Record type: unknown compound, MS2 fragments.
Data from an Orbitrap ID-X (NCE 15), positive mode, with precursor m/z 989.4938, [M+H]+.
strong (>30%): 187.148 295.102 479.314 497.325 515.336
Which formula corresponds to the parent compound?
C48H76O21
So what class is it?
Prenol lipids
Which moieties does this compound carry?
ester; alcohol; methoxy; glycoside
Compound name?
Esculentoside H
SMILES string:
COC(=O)C1(C)CCC2(C(=O)OC3OC(CO)C(O)C(O)C3O)CCC3(C)C(=CCC4C5(C)CC(O)C(OC6OCC(OC7OC(CO)C(O)C(O)C7O)C(O)C6O)C(C)(CO)C5CCC43C)C2C1
